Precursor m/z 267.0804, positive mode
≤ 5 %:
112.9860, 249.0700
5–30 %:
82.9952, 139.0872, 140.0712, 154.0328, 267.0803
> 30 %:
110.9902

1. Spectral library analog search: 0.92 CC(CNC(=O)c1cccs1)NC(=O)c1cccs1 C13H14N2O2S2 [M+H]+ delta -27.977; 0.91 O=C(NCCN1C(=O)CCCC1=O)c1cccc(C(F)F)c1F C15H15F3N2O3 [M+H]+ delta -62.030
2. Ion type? [M+H]+
3. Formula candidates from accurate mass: C12H14N2O3S (+2.3 ppm), C9H12F6O2 (-3.9 ppm), C7H15ClN6OS (+5.5 ppm), C9H13ClF2N4O (-5.5 ppm), C7H14F4N2O2S (+7.2 ppm); 32 CHNOPSFCl formulas within 10 ppm
4. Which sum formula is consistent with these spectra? C12H14N2O3S
5. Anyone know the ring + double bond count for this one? 7
6. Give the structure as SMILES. O=C(NCCN1C(=O)CCCC1=O)c1ccsc1
7. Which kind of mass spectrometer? Bruker timsTOF Pro 2
8. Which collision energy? 20/40/60 eV combined
9. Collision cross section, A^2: 157.6
